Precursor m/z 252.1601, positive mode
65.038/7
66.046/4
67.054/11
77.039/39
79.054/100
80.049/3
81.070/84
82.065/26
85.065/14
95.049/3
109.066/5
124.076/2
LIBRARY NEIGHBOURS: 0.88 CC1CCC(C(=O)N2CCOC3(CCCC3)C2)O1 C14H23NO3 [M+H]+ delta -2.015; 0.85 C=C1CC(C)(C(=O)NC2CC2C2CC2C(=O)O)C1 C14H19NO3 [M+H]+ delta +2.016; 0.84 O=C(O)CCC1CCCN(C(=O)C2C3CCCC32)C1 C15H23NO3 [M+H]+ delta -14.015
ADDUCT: [M+H-CH3OH]+
FORMULA: C15H25NO4
FRAGMENTS: 85.065 C5H9O+; 82.065 C5H8N+; 81.070 C6H9+; 79.054 C6H7+; 77.039 C6H5+
SMILES: COC1(C(=O)N2CCC(CC(=O)O)CC2)CCCCC1
INSTRUMENT: Bruker timsTOF Pro 2
COLLISION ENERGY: 60 eV
CCS: 160.6
